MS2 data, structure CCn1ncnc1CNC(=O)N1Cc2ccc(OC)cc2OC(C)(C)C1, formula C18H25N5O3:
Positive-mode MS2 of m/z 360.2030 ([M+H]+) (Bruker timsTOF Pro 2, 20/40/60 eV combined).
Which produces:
# mass|Relative intensity|label
72.0817|3|C4H10N+
77.0396|3|C6H5+
82.0408|16|C3H4N3+
94.0419|3|C4H4N3+
98.0720|9|C4H8N3+
109.0655|11|C7H9O+
110.0720|71|C5H8N3+
125.0463|3|C4H5N4O+
127.0985|47|C5H11N4+
137.0605|89|C8H9O2+
153.0776|100|C6H9N4O+
208.1334|74|C12H18NO2+
224.1512|47|C10H18N5O+
360.2037|22|C18H26N5O3+
CCS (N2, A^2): 186.4
